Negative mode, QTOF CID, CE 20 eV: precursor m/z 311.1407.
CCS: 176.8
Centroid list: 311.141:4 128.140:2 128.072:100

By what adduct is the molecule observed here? [M-H]-. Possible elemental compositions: C18H20N2O3 (+1.9 ppm), C13H21ClN6O (+4.6 ppm), C11H17FN8O2 (+6.8 ppm), C18H20F4 (-6.8 ppm); 37 CHNOPSFCl formulas within 10 ppm. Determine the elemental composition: C18H20N2O3. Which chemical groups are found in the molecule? carboxylic acid, urea, benzene ring, piperidine. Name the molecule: (3R)-1-{[(naphthalen-2-yl)methyl]carbamoyl}piperidine-3-carboxylic acid. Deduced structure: O=C(O)C1CCCN(C(=O)NCc2ccc3ccccc3c2)C1.
